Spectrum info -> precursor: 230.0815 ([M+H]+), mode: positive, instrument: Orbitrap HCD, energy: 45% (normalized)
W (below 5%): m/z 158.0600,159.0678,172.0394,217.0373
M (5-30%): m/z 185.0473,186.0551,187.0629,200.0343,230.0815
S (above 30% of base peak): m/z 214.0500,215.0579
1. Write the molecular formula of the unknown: C13H11NO3
2. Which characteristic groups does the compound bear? methoxy, benzene ring, pyridine, furan
3. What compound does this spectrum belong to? Pteleine
4. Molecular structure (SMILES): COc1ccc2nc3occc3c(OC)c2c1
5. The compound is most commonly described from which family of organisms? Rutaceae
